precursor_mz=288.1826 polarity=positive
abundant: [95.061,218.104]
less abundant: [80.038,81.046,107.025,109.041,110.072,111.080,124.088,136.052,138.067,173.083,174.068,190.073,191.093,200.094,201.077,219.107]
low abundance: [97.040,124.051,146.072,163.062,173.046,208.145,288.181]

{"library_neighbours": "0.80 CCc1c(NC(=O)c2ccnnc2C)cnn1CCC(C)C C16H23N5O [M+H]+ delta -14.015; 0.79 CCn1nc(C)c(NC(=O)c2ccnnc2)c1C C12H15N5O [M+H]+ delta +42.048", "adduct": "[M+H]+", "candidate_formulas": "C7H23ClFN9 (+1.5 ppm), C12H22FN5O2 (-1.5 ppm), C15H21N5O (+2.5 ppm), C9H23F2N5O3 (-5.5 ppm); 10 CHNOPSFCl formulas within 10 ppm", "formula": "C15H21N5O", "fragments": "218.104 C10H12N5O+; 190.073 C8H8N5O+; 110.072 C5H8N3+; 95.061 C5H7N2+; 81.046 C4H5N2+", "name": "N-[5-ethyl-1-(3-methylbutyl)-1H-pyrazol-4-yl]pyridazine-4-carboxamide", "smiles": "c1nn(CCC(C)C)c(CC)c1NC(=O)c1ccnnc1", "instrument": "Bruker timsTOF Pro 2", "collision_energy": "40 eV", "ccs": "178.4"}
